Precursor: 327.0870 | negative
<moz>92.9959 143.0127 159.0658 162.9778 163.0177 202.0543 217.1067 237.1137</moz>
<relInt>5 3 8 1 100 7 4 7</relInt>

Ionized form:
[M-H]-
Identify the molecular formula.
C14H12F4N4O
Suggested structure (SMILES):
O=C(NCc1nnc2n1CCC2)c1ccc(F)c(C(F)(F)F)c1
Instrument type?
Bruker timsTOF Pro 2
Energy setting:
40 eV
Collision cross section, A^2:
180.7
